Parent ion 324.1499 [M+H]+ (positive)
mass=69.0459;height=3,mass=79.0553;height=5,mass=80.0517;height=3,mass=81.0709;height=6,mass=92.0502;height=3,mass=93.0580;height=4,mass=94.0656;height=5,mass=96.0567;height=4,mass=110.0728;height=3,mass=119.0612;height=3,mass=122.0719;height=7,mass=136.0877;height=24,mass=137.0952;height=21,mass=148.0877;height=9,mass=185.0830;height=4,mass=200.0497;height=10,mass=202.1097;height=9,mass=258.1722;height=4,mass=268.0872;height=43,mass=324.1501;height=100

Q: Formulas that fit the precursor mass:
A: C11H22FN5O3S (-0.4 ppm), C14H21N5O2S (+3.2 ppm), C19H21N3S (-9.3 ppm); 36 CHNOPSFCl formulas within 10 ppm
Q: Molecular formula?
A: C14H21N5O2S
Q: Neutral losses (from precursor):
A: C4H8 (butene) to 268.0872
Q: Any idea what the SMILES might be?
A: Cc1c(C2CC2)n[nH]c1NS(=O)(=O)c1cnn(C(C)(C)C)c1
Q: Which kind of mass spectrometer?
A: Bruker timsTOF Pro 2
Q: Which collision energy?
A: 20/40/60 eV combined
Q: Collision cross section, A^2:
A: 184.3
